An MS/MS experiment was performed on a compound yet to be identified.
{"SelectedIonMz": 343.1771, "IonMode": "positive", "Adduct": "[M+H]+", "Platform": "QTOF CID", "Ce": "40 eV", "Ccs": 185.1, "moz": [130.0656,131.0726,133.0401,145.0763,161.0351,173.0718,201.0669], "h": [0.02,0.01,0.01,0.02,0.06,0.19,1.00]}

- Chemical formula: C18H22N4O3
- Output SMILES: c1cc2c(cc1C(=O)N1CCCN(CC)C(=O)C1)[nH]c(=O)n2C1CC1
